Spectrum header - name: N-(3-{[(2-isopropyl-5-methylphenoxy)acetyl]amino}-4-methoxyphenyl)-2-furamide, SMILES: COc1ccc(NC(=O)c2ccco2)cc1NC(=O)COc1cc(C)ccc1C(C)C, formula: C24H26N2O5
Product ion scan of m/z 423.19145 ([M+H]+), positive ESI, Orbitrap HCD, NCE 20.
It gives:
strong (>30%): 245.09221 177.06602 381.14438 233.09224
medium (5-30%): 423.19141 217.09744 163.11180
weak (<5%): 273.08728
